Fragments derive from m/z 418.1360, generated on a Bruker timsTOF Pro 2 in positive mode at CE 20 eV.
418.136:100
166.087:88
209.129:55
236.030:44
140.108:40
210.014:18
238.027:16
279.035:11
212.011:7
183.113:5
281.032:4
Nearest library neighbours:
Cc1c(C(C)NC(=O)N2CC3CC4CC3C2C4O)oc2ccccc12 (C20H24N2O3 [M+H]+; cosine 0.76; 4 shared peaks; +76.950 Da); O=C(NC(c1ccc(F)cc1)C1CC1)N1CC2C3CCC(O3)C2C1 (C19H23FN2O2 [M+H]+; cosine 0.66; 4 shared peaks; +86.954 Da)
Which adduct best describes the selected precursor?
[M+H]+
Based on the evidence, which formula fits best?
C21H24ClN3O2S
Enter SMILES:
C#CCN(CC1CCCO1)C(=O)NC(C)c1sc(-c2ccc(Cl)cc2)nc1C
